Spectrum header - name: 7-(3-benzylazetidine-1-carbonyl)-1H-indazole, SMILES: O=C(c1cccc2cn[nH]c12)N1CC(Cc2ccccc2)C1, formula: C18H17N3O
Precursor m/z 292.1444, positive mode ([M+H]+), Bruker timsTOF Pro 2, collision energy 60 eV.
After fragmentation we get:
{90.034, 100%}
{117.045, 71%}
{145.041, 36%}
Ion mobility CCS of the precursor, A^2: 168.3
